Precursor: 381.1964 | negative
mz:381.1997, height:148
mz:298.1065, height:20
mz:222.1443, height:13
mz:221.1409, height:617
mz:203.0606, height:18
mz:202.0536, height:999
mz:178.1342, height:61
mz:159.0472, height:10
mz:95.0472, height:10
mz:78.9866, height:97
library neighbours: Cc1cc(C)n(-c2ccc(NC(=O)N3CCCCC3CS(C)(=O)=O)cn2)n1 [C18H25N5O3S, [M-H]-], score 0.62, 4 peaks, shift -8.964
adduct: [M-H]-
formula: C18H30N4O3S
rdbe: 6
smiles: Cc1cc(NC(=O)NC2CCCCC2S(C)(=O)=O)nn1C1CCCCC1
instrument: Bruker timsTOF Pro 2
collision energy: 20 eV
ccs: 201.1
